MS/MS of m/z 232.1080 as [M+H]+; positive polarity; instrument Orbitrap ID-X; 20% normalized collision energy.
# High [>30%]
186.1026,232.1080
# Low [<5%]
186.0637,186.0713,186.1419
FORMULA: C12H13N3O2
SMILES: Cc1cnc2c(c1)c(C1CC1)nn2CC(=O)O
